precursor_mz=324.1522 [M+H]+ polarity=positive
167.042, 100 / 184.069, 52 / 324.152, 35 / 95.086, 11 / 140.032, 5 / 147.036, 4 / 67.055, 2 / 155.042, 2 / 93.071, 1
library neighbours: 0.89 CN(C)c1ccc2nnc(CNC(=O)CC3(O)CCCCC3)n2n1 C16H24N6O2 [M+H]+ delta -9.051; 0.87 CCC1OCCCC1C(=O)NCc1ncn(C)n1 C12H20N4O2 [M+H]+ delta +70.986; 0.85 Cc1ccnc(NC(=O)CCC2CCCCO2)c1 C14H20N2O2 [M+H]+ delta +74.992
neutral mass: 323.1445
formula: C16H19F2N3O2
smiles: O=C(NCc1nc2c(F)c(F)ccc2[nH]1)C(O)C1CCCCC1
instrument: Bruker timsTOF Pro 2
collision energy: 20/40/60 eV combined
ccs: 177.6
